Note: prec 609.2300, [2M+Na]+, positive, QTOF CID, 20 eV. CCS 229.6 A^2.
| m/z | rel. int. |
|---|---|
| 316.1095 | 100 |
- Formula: C14H19N3O2S
- PRECURSOR_FORMULA: C28H38N6NaO4S2+
